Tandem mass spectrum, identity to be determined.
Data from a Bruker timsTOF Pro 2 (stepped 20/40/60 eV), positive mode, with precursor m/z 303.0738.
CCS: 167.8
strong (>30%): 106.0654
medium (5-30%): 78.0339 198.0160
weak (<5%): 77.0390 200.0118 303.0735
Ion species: [M+H]+. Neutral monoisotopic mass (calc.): 302.0660. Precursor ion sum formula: C14H15N4S2+. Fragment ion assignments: 198.0160 C7H8N3S2+; 106.0654 C7H8N+; 78.0339 C5H4N+. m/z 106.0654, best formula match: C7H8N+. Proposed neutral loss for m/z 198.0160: C7H7N. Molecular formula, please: C14H14N4S2. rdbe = 10. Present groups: thioether; pyridine; thiophene. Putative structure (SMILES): Cn1c(SCCc2ccccn2)nnc1-c1cccs1.
